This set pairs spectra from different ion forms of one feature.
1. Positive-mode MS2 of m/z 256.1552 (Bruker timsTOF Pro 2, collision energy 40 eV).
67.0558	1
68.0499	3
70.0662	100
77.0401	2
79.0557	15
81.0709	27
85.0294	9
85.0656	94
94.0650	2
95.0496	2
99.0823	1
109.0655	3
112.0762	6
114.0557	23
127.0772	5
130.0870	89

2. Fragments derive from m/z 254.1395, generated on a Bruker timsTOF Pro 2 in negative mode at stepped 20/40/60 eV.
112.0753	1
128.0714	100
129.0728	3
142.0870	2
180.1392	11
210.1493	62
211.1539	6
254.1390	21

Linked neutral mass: 255.1479 from 256.1552 as [M+H]+, 255.1468 from 254.1395 as [M-H]-
- Determine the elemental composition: C13H21NO4
- For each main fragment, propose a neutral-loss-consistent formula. from the [M-H]- precursor, 210.1493 C12H20NO2-; 180.1392 C11H18NO-; 128.0714 C6H10NO2-
- Proposed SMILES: O=C(O)CC1CCCN1C(=O)CC1CCCCO1
